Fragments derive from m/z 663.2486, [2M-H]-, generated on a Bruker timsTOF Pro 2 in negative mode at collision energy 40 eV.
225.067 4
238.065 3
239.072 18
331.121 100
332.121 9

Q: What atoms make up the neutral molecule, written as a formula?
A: C19H16N4O2
Q: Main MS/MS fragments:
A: 331.121 C19H15N4O2-; 225.067 C13H9N2O2-
Q: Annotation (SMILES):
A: Cn1cc(C#N)cc1C(=O)Nc1cccc(OCc2ccncc2)c1
